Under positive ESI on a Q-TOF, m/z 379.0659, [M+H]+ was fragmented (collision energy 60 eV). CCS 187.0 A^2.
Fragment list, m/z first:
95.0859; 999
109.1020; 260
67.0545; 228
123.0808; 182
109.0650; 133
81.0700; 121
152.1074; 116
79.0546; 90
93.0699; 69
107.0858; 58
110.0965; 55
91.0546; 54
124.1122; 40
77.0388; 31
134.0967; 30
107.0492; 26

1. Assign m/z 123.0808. C8H11O+
2. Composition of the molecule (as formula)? C17H19BrN2O3
3. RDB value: 9
4. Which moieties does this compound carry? amide, imide, benzene ring, aryl bromide
5. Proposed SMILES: O=C(CN1C(=O)CC2(CCCCC2)C1=O)Nc1cccc(Br)c1
